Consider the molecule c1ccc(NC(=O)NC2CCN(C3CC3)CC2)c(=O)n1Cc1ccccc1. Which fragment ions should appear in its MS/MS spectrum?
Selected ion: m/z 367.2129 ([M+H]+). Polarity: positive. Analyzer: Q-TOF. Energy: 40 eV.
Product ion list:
above 30% of base peak at m/z 91.055.
5-30% at m/z 124.113 167.118 201.103.
below 5% at m/z 125.072 141.139 227.081.
